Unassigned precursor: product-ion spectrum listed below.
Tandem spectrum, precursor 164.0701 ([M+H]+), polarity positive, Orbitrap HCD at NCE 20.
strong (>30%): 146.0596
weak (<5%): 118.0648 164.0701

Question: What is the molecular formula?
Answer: C9H9NO2
Question: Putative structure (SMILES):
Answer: O=C(O)c1cccc2c1NCC2
